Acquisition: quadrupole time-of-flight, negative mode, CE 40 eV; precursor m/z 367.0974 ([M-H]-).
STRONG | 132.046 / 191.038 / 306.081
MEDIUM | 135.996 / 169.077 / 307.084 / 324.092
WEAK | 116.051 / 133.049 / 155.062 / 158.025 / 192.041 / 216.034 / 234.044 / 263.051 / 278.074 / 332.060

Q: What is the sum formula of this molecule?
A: C19H17ClN4O2
Q: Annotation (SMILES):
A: n1[nH]c(-c2ccc(Cl)cc2)c(C)c1C(=O)Nc1ccccc1CC(N)=O
